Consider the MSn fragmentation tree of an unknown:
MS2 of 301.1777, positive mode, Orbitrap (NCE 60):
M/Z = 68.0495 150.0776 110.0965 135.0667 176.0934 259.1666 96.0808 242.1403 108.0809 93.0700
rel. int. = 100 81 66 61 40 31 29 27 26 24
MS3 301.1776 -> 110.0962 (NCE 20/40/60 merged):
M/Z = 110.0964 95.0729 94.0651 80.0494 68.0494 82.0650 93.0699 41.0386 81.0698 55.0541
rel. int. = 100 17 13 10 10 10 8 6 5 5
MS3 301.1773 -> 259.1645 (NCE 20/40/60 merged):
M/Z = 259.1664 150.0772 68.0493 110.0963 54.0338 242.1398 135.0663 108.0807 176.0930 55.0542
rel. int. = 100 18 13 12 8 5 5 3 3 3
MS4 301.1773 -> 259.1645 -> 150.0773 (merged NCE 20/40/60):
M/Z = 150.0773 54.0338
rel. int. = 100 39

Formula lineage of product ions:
C15H21N6O+ -(C8H9N5O)-> C7H12N+
Give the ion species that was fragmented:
[M+H]+
Which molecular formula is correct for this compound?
C15H20N6O
Structure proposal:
c1(C)nnc2ccc(N3C(C)CC4CN(C(C)=O)CC43)nn12
